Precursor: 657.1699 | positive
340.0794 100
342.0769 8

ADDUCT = [2M+Na]+
FORMULA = C14H17F2NO3S
INSTRUMENT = Bruker timsTOF Pro 2
COLLISION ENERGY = 40 eV
CCS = 238.6
